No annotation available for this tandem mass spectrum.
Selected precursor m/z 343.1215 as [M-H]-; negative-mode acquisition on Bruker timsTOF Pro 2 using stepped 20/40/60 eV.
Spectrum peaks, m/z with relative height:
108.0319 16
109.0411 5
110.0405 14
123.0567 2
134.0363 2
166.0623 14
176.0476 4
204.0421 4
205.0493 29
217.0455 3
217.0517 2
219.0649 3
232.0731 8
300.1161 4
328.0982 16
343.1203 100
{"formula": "C17H17FN4O3", "name": "N2-[1-(2-fluorophenyl)-2-oxopyrrolidin-3-yl]-N2-methyl-1H-pyrrole-2,4-dicarboxamide", "smiles": "CN(C(=O)c1cc(C(N)=O)c[nH]1)C1CCN(c2ccccc2F)C1=O"}
